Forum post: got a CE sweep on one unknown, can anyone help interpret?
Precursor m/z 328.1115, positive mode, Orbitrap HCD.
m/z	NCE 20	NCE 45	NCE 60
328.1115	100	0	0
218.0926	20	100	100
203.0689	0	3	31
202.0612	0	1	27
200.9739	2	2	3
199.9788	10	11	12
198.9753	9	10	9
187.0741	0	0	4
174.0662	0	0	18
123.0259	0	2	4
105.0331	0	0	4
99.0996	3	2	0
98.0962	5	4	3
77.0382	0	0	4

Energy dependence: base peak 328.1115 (C17H18N3O2S+) at low CE -> 218.0926 (C11H12N3O2+) at high CE.
ADDUCT: [M+H]+
FRAGMENTS: 218.0926 C11H12N3O2+, 203.0689 C10H9N3O2+, 202.0612 C10H8N3O2+, 174.0662 C9H8N3O+
FORMULA: C17H17N3O2S
SMILES: COc1cc2ncnc(N3CCc4sccc4C3)c2cc1OC
